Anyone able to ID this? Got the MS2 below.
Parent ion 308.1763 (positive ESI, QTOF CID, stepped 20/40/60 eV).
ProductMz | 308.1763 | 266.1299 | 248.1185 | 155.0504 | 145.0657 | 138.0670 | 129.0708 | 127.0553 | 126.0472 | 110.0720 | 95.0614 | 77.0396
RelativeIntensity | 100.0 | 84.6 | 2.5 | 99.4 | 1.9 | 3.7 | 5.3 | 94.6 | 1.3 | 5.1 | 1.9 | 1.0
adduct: [M+H]+
formula: C19H21N3O
smiles: Cc1nn(C(C)C)c(C)c1NC(=O)c1cccc2ccccc12
name: N-[3,5-dimethyl-1-(propan-2-yl)-1H-pyrazol-4-yl]naphthalene-1-carboxamide
